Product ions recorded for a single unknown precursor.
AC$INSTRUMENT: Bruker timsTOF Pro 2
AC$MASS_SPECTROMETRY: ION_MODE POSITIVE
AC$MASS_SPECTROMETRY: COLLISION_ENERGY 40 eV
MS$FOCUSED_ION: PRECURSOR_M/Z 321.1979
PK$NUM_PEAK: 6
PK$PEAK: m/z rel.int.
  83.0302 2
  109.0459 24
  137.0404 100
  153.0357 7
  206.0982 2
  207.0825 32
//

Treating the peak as [M+H]+ leaves a neutral of 321.1979 - 1.0073 = 320.1906 Da.
Elemental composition C18H25FN2O2 (+1.9 ppm, RDBE 7), picked from 18 formulas within 10 ppm.
Top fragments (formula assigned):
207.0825 C12H12FO2+, loss of C6H14N2
153.0357 C8H6FO2+, loss of C10H20N2
137.0404 C8H6FO+, loss of C10H20N2O
109.0459 C7H6F+, loss of C11H20N2O2; fluorobenzyl
Result: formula C18H25FN2O2, SMILES CNCC1CCN(C(=O)c2ccc(F)c(COCC3CC3)c2)C1
